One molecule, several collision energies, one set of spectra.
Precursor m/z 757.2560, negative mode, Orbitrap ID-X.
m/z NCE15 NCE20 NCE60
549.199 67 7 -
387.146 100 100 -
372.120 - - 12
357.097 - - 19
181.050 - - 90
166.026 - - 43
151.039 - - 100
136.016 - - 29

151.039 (C8H7O3-) becomes the base peak at high energy, while 387.146 (C21H23O7-) holds that role at low energy.
{"adduct": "[M+HCOO]-", "fragments": "549.199 C27H33O12-, 387.146 C21H23O7-, 372.120 C20H20O7-, 357.097 C19H17O7-, 181.050 C9H9O4-, 151.039 C8H7O3-", "formula": "C33H44O17", "smiles": "COc1cc(C2OCC3C(c4cc(OC)c(OC5OC(CO)C(O)C(O)C5O)c(OC)c4)OCC23)ccc1OC1OC(CO)C(O)C(O)C1O", "name": "(+)-Medioresinol Di-O-"}
